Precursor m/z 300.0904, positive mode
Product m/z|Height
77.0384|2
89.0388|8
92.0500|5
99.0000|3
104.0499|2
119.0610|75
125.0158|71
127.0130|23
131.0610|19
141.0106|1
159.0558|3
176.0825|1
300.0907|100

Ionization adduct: [M+H]+. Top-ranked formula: C16H14ClN3O. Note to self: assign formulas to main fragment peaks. 159.0558 C9H7N2O+, 131.0610 C8H7N2+, 125.0158 C7H6Cl+, 119.0610 C7H7N2+, 89.0388 C7H5+. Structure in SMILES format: O=C(Cn1cnc2ccccc21)NCc1ccc(Cl)cc1. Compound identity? 2-(1H-1,3-benzodiazol-1-yl)-N-[(4-chlorophenyl)methyl]acetamide. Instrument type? Bruker timsTOF Pro 2. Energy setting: stepped 20/40/60 eV. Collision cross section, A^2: 175.2.
